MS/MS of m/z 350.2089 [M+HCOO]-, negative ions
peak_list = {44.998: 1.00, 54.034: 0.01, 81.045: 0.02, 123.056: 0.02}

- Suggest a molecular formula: C17H27N3O2
- The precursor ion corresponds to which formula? C18H28N3O4-
- SMILES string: c1cc(C2(O)CN(C(=O)CCCC3CCCCC3)C2)n(C)n1
- MS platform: Orbitrap ID-X
- Collision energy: NCE 60
